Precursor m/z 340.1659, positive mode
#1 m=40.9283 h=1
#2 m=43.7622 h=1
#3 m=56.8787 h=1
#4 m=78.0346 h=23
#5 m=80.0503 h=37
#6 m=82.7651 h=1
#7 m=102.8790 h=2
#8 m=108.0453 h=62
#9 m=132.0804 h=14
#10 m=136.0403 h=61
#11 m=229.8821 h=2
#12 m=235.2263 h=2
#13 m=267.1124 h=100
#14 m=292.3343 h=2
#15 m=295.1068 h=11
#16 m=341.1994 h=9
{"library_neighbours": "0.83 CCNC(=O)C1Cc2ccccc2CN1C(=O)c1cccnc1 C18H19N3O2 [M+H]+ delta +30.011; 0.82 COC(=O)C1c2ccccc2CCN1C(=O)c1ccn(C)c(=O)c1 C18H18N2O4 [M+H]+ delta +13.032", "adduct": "[M+H]+", "formula": "C19H21N3O3", "smiles": "CCNC(=O)C1Cc2ccccc2CN1C(=O)c1ccn(C)c(=O)c1", "instrument": "Bruker timsTOF Pro 2", "collision_energy": "stepped 20/40/60 eV", "ccs": "244.1"}
